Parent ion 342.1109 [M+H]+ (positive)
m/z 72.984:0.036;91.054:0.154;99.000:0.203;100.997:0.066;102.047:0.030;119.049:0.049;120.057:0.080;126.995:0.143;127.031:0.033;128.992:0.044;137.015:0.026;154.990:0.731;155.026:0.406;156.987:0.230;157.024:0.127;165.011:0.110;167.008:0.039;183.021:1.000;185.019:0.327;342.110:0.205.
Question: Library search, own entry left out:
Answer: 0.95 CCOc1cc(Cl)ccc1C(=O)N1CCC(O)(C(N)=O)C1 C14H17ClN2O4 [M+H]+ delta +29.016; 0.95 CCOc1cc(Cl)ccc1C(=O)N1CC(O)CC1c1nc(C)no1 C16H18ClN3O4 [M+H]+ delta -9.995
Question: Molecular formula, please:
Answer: C16H20ClNO5
Question: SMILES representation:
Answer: CCOc1cc(Cl)ccc1C(=O)N1CCC(COC)(C(=O)O)C1
Question: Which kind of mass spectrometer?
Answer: Bruker timsTOF Pro 2
Question: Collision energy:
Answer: stepped 20/40/60 eV
Question: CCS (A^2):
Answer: 177.1
